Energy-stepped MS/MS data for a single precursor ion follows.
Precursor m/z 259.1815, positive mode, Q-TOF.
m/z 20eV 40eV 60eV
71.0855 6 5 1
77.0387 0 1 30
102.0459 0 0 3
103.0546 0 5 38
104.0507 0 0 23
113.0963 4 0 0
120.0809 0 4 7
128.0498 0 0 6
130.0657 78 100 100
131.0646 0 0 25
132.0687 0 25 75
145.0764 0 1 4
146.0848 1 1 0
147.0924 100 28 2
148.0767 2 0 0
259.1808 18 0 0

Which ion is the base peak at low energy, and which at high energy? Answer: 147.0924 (C9H11N2+) and 130.0657 (C9H8N+), respectively.
Which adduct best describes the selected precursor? [M+H]+. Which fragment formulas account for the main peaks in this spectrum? 147.0924 C9H11N2+, 132.0687 C8H8N2+, 130.0657 C9H8N+, 77.0387 C6H5+. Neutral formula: C16H22N2O. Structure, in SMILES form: CCC(C)(C)CC(=O)Nc1c(C)[nH]c2ccccc12. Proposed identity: 3,3-dimethyl-N-(2-methyl-1H-indol-3-yl)pentanamide.
